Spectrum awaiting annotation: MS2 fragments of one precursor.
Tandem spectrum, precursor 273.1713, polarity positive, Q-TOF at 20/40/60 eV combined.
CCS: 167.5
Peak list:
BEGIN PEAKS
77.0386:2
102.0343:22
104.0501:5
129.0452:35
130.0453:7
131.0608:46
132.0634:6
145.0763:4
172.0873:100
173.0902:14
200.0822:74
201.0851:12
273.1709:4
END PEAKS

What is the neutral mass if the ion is [M+H]+? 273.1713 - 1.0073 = 272.1640 Da.
How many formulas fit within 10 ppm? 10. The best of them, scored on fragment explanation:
C7H22ClFN8 +0.1 ppm, 23%
C15H20N4O +1.1 ppm, 88%
C12H21FN4O2 -3.1 ppm, 1%
C13H25N2O2P -4.9 ppm, 1%
C8H17FN10 +6.8 ppm, 34%
We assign C15H20N4O, which fits the MS/MS peaks best (+1.1 ppm; RDBE = 8).
Main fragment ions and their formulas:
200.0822 C11H10N3O+, loss of C4H11N
172.0873 C10H10N3+, loss of C5H11NO
131.0608 C8H7N2+, loss of C7H14N2O
129.0452 C8H5N2+, loss of C7H16N2O
Assign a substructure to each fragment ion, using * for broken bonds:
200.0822 *C(=O)CN(C)c1cnc2ccccc2n1
172.0873 *CN(C)c1cnc2ccccc2n1
131.0608 *c1cnc2ccccc2n1
129.0452 *c1cnc2ccccc2n1
The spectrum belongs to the C15H20N4O compound CN(CC(=O)NC(C)(C)C)c1cnc2ccccc2n1.
